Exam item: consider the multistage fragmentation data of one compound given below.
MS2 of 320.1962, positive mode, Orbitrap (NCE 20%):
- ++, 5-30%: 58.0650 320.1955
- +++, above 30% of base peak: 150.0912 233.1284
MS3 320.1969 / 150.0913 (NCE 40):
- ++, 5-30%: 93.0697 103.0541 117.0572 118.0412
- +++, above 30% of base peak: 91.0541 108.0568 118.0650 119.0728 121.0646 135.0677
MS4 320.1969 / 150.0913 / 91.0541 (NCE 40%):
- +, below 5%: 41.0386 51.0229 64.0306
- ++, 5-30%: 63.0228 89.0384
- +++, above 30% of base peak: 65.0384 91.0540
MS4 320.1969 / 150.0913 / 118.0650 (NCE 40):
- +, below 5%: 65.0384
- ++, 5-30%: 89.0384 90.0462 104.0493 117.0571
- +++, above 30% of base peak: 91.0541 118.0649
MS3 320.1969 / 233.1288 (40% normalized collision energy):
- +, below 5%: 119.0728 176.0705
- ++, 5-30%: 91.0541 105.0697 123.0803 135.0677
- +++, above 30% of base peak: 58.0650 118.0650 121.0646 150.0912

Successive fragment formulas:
C17H26N3O3+, minus C8H14N2O2 gives C9H12NO+, minus C2H5NO gives C7H7+
C17H26N3O3+, minus C8H14N2O2 gives C9H12NO+, minus CH4O gives C8H8N+
C17H26N3O3+, minus C4H9NO gives C13H17N2O2+
Which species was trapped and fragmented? [M+H]+
Top-ranked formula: C17H25N3O3
Tentative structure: COc1ccccc1C(CNC(=O)NC1CC1)N1CCOCC1
